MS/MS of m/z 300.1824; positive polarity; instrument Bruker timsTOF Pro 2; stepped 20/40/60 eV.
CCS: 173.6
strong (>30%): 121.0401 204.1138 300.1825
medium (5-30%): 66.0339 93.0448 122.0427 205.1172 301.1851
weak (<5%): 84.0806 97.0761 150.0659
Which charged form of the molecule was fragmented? [M+H]+
What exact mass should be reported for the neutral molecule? 299.1746
Any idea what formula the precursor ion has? C16H22N5O+
Top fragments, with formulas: 204.1138 C11H14N3O+; 121.0401 C6H5N2O+; 97.0761 C5H9N2+; 93.0448 C5H5N2+; 84.0806 C5H10N+; 66.0339 C4H4N+
Composition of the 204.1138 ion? C11H14N3O+
Which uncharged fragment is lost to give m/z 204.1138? C5H8N2
Any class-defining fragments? 84.0806 = tetrahydropyridinium (piperidine type)
Neutral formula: C16H21N5O
RDB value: 9
Which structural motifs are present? amide; piperidine; imidazole; pyrimidine
Structure, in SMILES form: CCc1nccn1C1CCCN(C(=O)c2cncnc2C)C1
